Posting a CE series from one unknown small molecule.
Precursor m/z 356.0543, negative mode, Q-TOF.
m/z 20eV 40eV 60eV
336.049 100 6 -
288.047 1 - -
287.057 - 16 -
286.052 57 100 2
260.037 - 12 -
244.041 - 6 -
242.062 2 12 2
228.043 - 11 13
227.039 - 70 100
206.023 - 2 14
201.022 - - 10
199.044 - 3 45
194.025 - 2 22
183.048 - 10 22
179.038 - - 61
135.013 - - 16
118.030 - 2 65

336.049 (C16H9F3NO4-) rules the low-energy spectrum, and 227.039 (C13H6FNO2-) rules the high-energy one.
Ionization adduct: [M-H]-. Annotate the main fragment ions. 336.049 C16H9F3NO4-; 286.052 C15H9FNO4-; 242.062 C14H9FNO2-; 227.039 C13H6FNO2-; 194.025 C9H5FNO3-; 135.013 C7H2FNO-; 118.030 C7H4NO-. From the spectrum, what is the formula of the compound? C16H11F4NO4. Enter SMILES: COC(=O)c1cc(NC(=O)c2ccccc2OC(F)F)c(F)cc1F. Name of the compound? methyl 5-[2-(difluoromethoxy)benzamido]-2,4-difluorobenzoate.
